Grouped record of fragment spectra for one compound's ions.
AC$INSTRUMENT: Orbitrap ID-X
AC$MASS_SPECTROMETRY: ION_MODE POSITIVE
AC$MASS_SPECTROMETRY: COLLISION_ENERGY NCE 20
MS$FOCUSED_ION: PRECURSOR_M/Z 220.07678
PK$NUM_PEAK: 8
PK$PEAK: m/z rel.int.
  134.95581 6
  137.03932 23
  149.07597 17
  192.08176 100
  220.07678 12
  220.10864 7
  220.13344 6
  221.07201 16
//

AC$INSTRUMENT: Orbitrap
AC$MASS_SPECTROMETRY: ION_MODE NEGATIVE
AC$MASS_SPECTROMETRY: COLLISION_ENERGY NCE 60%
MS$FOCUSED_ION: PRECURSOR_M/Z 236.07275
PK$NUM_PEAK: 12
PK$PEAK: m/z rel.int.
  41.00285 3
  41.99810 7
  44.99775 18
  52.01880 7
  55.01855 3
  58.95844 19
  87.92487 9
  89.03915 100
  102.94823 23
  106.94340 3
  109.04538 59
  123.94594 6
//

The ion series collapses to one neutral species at 237.0801 from 220.07678 as [M+H-H2O]+, 237.0800 from 236.07275 as [M-H]-.
formula	C12H12FNO3
fragments	from the [M+H-H2O]+ precursor, 192.08176 C11H11FNO+; 137.03932 C8H6FO+
smiles	Cc1cc(F)cc(C(=O)NC2(C(=O)O)CC2)c1
